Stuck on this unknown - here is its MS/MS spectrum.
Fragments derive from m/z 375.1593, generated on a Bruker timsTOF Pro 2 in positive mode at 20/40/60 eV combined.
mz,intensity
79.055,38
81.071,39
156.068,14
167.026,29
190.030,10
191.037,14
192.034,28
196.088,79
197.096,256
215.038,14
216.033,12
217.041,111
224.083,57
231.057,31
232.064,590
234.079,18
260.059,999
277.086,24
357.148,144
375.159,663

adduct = [M+H]+
formula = C19H23ClN4O2
smiles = Cc1cc(C)nc(Nc2ccc(Cl)c(C(=O)NCCC3CC(O)C3)c2)n1
